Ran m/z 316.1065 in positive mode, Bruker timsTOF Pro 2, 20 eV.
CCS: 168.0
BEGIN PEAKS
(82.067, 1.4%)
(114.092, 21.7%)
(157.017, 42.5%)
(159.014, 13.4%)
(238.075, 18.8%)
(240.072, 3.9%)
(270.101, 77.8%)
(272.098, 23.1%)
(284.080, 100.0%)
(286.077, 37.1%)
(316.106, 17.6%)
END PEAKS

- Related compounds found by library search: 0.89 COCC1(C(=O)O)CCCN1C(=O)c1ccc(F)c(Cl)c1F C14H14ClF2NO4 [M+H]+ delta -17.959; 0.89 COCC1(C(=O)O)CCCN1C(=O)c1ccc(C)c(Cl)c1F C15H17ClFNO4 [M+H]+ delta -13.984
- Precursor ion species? [M+H]+
- Proposed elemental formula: C13H18ClN3O4
- Ion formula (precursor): C13H19ClN3O4+
- Tentative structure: COCC1(C(=O)O)CCCN1C(=O)c1nn(C)c(C)c1Cl
- Exam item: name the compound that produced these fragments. 1-(4-chloro-1,5-dimethyl-1H-pyrazole-3-carbonyl)-2-(methoxymethyl)pyrrolidine-2-carboxylic acid
